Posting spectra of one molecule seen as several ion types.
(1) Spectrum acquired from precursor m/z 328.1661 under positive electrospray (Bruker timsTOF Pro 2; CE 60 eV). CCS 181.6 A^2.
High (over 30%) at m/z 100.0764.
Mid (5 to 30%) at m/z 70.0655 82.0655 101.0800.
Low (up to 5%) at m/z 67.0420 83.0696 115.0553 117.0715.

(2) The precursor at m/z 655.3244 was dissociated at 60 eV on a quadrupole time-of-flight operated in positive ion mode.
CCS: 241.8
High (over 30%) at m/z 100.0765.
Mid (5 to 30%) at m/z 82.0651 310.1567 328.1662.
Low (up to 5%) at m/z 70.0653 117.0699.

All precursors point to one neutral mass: 327.1588 from 328.1661 as [M+H]+, 327.1586 from 655.3244 as [2M+H]+.
Formula: C18H21N3O3
Fragments: from the [M+H]+ precursor, 100.0764 C5H10NO+; 82.0655 C5H8N+; 70.0655 C4H8N+
Smiles: O=C(NC1Cc2ccccc2C1)c1coc(CN2CCC(O)C2)n1
